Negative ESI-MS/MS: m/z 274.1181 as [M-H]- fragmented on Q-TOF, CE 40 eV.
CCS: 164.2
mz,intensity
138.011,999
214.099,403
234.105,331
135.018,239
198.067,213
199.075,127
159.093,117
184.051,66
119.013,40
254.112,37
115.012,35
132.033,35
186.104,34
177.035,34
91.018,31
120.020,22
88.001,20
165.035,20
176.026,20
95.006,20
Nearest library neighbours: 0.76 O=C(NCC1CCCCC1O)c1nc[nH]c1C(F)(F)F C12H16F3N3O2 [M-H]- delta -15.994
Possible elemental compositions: C10H21F3NO2P (-3.0 ppm), C12H16F3N3O (+3.0 ppm), C12H19F2N3S (-5.1 ppm), C10H21N5S2 (+5.6 ppm), C9H17N5O5 (+8.8 ppm); 16 CHNOPSFCl formulas within 10 ppm
What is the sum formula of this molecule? C12H16F3N3O
Deduce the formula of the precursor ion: C12H15F3N3O-
In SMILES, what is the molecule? CC1(C)CCC(NC(=O)c2nc[nH]c2C(F)(F)F)C1
